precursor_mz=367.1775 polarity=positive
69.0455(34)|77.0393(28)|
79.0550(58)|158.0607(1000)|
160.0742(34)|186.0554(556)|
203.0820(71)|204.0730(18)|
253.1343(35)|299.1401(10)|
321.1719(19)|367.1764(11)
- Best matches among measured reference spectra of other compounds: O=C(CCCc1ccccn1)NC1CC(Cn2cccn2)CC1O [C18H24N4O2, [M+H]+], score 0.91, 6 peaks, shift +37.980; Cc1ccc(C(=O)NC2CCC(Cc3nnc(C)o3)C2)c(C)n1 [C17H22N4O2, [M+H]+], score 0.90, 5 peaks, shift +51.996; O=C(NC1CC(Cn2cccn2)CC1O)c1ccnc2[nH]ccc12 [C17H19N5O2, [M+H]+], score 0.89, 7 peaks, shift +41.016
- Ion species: [M+H]+
- Candidate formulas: C12H24ClFN8O2 (+2.0 ppm), C20H22N4O3 (+2.8 ppm), C14H24F2N4O5 (-3.4 ppm), C17H26N4O3S (-6.4 ppm); 61 CHNOPSFCl formulas within 10 ppm
- What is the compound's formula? C20H22N4O3
- Identify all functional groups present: amide; alcohol; methoxy; benzene ring; pyridine; pyrazole
- Name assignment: rac-N-[(1R,2R)-2-hydroxy-4-[(1H-pyrazol-1-yl)methyl]cyclopentyl]-7-methoxyquinoline-4-carboxamide
- Report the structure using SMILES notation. COc1ccc2c(C(=O)NC3CC(Cn4cccn4)CC3O)ccnc2c1
- Which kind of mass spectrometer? Bruker timsTOF Pro 2
- Which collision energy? 40 eV
- Collision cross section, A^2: 189.1
